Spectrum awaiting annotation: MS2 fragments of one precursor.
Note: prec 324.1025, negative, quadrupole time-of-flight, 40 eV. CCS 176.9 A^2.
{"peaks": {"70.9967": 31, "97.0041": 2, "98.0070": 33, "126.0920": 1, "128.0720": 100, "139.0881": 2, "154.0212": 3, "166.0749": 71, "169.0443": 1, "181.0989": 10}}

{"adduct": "[M-H]-", "neutral_mass": "325.1096", "precursor_ion": "C14H18N3O4S-", "fragments": "181.0989 C9H13N2O2-; 166.0749 C8H10N2O2-; 128.0720 C6H10NO2-; 98.0070 C4H4NS-", "formula": "C14H19N3O4S", "rdbe": "7", "groups": "carboxylic acid, amide, piperidine, thiazole", "name": "1-{2-[N-methyl-1-(4-methyl-1,3-thiazol-5-yl)formamido]acetyl}piperidine-3-carboxylic acid", "smiles": "Cc1ncsc1C(=O)N(C)CC(=O)N1CCCC(C(=O)O)C1"}
